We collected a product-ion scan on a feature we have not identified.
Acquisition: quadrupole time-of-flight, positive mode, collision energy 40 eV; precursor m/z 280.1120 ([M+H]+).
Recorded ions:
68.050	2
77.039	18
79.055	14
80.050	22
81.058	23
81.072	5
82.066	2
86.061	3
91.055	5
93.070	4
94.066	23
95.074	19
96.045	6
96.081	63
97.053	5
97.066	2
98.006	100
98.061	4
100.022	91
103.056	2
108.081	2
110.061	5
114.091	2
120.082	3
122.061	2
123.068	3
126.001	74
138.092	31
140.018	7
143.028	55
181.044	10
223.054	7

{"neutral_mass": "279.1041", "precursor_ion": "C13H18N3O2S+", "fragments": "143.028 C5H7N2OS+; 126.001 C5H4NOS+; 100.022 C4H6NS+; 98.006 C4H4NS+; 96.081 C6H10N+", "formula": "C13H17N3O2S", "rdbe": "7", "groups": "amide, thiazole", "smiles": "C(=O)(NC(CC)c1c(C)noc1C)c1cnc(C)s1"}
